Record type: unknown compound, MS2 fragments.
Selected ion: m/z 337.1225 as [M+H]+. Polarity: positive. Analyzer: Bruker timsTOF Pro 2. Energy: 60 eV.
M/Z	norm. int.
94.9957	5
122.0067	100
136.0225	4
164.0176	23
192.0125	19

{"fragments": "192.0125 C9H6NO2S+; 164.0176 C8H6NOS+; 136.0225 C7H6NS+; 122.0067 C6H4NS+", "formula": "C16H20N2O4S", "smiles": "N(CCC(=O)O)(CC(C)C)C(=O)c1ccc2c(c1)NC(=O)CS2"}
